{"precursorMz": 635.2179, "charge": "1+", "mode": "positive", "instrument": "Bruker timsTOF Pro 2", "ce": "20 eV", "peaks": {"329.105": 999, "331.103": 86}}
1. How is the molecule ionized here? [2M+Na]+
2. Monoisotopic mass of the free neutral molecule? 306.1150
3. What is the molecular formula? C14H18N4O2S
4. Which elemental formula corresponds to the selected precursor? C28H36N8NaO4S2+
